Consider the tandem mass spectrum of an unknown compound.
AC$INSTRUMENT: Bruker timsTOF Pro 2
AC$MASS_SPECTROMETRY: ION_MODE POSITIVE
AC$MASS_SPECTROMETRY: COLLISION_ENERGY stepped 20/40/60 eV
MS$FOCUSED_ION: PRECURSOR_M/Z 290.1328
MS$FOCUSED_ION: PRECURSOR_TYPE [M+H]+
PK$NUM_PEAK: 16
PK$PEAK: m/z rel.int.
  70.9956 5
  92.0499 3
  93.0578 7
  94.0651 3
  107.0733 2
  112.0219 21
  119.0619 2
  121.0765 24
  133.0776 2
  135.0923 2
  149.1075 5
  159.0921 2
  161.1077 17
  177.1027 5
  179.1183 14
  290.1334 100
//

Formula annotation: C15H19N3OS. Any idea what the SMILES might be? Cc1cc(N2CCC(OCc3csc(C)n3)C2)ccn1.
